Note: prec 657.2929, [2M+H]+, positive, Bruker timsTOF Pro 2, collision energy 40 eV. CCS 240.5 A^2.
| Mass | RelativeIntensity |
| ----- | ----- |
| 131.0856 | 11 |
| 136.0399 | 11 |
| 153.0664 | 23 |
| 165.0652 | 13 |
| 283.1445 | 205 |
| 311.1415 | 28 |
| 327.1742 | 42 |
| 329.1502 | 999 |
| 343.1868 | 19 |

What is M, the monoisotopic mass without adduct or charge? 328.1423
Looking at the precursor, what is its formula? C36H41N4O8+
Which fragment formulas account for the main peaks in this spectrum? 329.1502 C18H21N2O4+; 283.1445 C17H19N2O2+
Ion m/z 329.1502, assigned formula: C18H21N2O4+
Write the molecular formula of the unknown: C18H20N2O4
Ring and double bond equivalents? 10
Which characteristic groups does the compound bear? carboxylic acid, amide, benzene ring, pyridine
What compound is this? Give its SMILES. CCC(CNC(=O)c1ccn(C)c(=O)c1)(C(=O)O)c1ccccc1
